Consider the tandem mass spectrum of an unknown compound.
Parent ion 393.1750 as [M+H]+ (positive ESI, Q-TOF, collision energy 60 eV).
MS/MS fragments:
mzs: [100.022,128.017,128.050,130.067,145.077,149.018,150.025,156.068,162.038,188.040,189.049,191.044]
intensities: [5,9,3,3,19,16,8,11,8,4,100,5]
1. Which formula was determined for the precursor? C22H25N4OS+
2. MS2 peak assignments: 189.049 C10H9N2S+, 162.038 C9H8NS+, 150.025 C7H6N2S+, 145.077 C9H9N2+, 100.022 C4H6NS+
3. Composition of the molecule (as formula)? C22H24N4OS
4. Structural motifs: amide; tertiary amine; benzene ring; pyridine; pyrrolidine; thiazole
5. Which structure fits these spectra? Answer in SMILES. c1(N(C(C)=O)c2ccccc2)nc(CN2CCC(Cc3ccncc3)C2)cs1
